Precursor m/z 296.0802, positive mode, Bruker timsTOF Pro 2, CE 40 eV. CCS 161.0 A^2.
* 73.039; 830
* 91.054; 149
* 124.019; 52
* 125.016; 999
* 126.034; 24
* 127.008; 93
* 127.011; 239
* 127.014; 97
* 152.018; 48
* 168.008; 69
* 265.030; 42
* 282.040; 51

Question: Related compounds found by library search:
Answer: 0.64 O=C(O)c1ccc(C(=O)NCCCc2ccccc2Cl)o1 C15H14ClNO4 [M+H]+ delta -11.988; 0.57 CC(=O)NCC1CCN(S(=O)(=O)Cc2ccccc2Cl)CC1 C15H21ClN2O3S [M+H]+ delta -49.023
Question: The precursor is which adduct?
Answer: [M+H-NH3]+
Question: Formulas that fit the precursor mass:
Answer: C13H17ClN4O3 (+1.8 ppm), C11H18F6OS (+3.9 ppm), C9H15F3N6OS (+4.7 ppm), C13H17ClF4N2 (-6.9 ppm), C8H15ClF2N8O (-9.8 ppm); 54 CHNOPSFCl formulas within 10 ppm
Question: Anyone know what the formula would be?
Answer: C13H17ClN4O3
Question: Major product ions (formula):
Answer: 125.016 C7H6Cl+, 91.054 C7H7+, 73.039 C2H5N2O+
Question: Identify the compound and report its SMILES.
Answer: CC(Cc1ccc(Cl)cc1)NC(=O)NC(C(N)=O)C(N)=O
